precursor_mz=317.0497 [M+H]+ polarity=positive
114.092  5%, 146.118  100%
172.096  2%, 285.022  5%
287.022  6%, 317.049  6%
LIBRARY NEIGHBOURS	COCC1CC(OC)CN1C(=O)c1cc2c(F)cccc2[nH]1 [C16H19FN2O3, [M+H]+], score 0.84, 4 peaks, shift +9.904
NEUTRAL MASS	316.0423
FORMULA	C12H17BrN2O3
NAME	4-bromo-2-[(2S,4R)-4-methoxy-2-(methoxymethyl)pyrrolidine-1-carbonyl]-1H-pyrrole
SMILES	C1C(OC)CC(COC)N1C(=O)c1cc(Br)c[nH]1
INSTRUMENT	Bruker timsTOF Pro 2
COLLISION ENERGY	20 eV
CCS	161.7
